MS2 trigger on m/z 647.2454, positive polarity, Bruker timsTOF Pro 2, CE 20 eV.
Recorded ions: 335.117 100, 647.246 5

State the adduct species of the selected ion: [2M+Na]+. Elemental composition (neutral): C18H17FN2O2. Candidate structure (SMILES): CC12CC(NC(=O)N1Cc1ccccc1F)c1ccccc1O2.
